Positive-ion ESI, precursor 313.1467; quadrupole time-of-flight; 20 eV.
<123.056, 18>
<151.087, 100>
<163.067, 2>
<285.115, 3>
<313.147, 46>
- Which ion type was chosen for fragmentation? [M+H]+
- Molecular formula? C17H17FN4O
- What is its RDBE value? 11
- Elucidated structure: CCOc1ncnc2c1CN(Cc1cc(C#N)ccc1F)CC2
